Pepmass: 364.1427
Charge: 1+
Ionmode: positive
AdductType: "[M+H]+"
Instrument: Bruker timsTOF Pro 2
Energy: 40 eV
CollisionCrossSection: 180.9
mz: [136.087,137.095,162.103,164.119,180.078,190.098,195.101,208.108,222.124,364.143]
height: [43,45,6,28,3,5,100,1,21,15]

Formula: C18H22ClN3O3
Smiles: COC(=O)C1CCc2nnc(CCCOc3ccc(Cl)cc3C)n2C1
Name: methyl 3-[3-(4-chloro-2-methylphenoxy)propyl]-5H,6H,7H,8H-[1,2,4]triazolo[4,3-a]pyridine-6-carboxylate
